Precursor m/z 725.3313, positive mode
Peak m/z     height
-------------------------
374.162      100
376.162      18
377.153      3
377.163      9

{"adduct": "[2M+Na]+", "formula": "C18H26ClN3O2", "instrument": "Bruker timsTOF Pro 2", "collision_energy": "60 eV", "ccs": "255.2"}
